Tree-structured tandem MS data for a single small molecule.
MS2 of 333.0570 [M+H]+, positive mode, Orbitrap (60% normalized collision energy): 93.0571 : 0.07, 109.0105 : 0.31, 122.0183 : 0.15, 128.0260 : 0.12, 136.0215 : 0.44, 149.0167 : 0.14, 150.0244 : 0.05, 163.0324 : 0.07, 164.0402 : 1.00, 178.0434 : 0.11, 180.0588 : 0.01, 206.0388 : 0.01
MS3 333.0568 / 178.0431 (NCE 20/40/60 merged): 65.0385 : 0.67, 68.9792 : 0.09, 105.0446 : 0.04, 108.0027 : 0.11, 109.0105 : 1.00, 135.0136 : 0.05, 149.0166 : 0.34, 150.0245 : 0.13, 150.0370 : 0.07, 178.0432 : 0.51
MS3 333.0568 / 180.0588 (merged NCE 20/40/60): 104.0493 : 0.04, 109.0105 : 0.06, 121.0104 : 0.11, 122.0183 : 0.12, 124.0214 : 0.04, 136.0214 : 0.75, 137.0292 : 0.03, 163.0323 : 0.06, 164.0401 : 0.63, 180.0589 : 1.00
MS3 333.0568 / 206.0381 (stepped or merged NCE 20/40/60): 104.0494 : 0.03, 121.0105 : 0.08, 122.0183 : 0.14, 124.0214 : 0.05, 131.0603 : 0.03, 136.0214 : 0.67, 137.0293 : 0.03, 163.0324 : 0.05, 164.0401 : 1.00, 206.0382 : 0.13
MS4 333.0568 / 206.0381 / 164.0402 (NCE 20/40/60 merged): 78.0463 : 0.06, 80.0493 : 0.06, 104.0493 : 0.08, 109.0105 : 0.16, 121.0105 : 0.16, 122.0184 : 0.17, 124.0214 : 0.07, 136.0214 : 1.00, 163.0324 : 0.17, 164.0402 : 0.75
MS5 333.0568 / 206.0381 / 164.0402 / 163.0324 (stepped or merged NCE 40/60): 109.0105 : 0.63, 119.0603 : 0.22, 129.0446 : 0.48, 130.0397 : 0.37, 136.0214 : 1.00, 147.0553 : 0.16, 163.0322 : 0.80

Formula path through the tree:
C15H14ClN4OS+, minus C7H6ClNO gives C8H8N3S+
C15H14ClN4OS+, minus C7H4ClNO gives C8H10N3S+
C15H14ClN4OS+, minus C6H6ClN gives C9H8N3OS+, minus CNO gives C8H8N2S+, minus H gives C8H7N2S+
1. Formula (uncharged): C15H13ClN4OS
2. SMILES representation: Cn1c(=NNC(=O)Nc2ccc(Cl)cc2)sc2ccccc21
